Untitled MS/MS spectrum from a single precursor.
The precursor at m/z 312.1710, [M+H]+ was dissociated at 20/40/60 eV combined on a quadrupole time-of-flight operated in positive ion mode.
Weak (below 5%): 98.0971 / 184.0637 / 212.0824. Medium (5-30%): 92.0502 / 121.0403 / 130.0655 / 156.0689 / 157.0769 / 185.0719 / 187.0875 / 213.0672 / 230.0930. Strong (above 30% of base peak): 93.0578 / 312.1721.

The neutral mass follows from [M+H]+ as 312.1710 - 1.0073 = 311.1637 Da.
How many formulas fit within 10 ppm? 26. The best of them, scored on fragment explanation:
C18H21N3O2 +1.1 ppm, 88%
C8H19F2N9O2 +2.4 ppm, 67%
C11H18FN9O +6.1 ppm, 66%
Fragment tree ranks C18H21N3O2 first (+1.1 ppm, RDBE 10).
Breaking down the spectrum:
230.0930 C12H12N3O2+, loss of C6H10
213.0672 C12H9N2O2+, loss of C6H13N
187.0875 C11H11N2O+, loss of C7H11NO
185.0719 C11H9N2O+, loss of C7H13NO
157.0769 C10H9N2+, loss of C8H13NO2
156.0689 C10H8N2+, loss of C8H14NO2
121.0403 C6H5N2O+, loss of C12H17NO
93.0578 C6H7N+, loss of C12H15N2O2
92.0502 C6H6N+, loss of C12H16N2O2
Cleavage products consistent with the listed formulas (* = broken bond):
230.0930 *NC(=O)c1ncccc1OCc1ccncc1
213.0672 *C(=O)c1ncccc1OCc1ccncc1
187.0875 *c1ncccc1OCc1ccncc1
185.0719 *c1ncccc1OCc1ccncc1
Confirmed: O=C(NC1CCCCC1)c1ncccc1OCc1ccncc1 (C18H21N3O2).
